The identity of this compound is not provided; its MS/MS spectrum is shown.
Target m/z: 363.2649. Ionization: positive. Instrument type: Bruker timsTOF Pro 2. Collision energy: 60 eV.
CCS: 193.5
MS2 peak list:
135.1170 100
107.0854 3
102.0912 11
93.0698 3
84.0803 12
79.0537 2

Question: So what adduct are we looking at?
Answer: [M+H]+
Question: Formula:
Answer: C21H34N2O3
Question: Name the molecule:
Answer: N-[1-(4-hydroxypiperidin-1-yl)-3-methyl-1-oxobutan-2-yl]adamantane-1-carboxamide
Question: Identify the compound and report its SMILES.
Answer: C1(O)CCN(C(=O)C(NC(=O)C23CC4CC(CC(C4)C2)C3)C(C)C)CC1
